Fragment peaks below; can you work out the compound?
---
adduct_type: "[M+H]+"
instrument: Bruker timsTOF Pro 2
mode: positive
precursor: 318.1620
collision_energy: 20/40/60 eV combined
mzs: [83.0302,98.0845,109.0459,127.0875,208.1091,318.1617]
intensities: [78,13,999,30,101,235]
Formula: C17H20FN3O2
Groups: amide, tertiary amine, benzene ring, piperazine, aryl fluoride
Smiles: C1C(C)N(C(=O)c2cc(C)on2)CCN1Cc1ccc(F)cc1
